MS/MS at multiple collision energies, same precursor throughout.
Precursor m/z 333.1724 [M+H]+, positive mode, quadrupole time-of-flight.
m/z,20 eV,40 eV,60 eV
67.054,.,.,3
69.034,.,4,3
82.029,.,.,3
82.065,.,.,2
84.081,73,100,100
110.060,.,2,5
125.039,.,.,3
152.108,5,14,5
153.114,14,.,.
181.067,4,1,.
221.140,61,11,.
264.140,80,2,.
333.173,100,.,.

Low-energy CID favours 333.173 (C17H22FN4O2+), whereas high-energy CID favours 84.081 (C5H10N+).
1. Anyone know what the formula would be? C17H21FN4O2
2. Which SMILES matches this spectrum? O=C(CCCOc1cccc(F)c1)N1CCCC(n2cncn2)C1
